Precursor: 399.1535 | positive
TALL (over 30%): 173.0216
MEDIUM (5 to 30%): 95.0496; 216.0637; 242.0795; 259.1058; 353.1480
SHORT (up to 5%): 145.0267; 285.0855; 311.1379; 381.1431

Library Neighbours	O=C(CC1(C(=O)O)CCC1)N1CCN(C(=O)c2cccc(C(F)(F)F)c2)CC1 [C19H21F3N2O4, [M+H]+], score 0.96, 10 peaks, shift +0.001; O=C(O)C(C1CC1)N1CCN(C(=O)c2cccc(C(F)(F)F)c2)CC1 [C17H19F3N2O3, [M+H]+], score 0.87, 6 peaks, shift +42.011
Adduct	[M+H]+
Neutral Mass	398.1453
Candidate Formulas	C10H24F2N4O10 (+0.4 ppm), C19H21F3N2O4 (+2.2 ppm), C17H18F4N6O (-4.0 ppm), C17H21F3N6S (-9.6 ppm); 143 CHNOPSFCl formulas within 10 ppm
Formula	C19H21F3N2O4
Smiles	O=C(CC1(C(=O)O)CCC1)N1CCN(C(=O)c2ccc(C(F)(F)F)cc2)CC1
Instrument	Bruker timsTOF Pro 2
Collision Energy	40 eV
Ccs	195.8
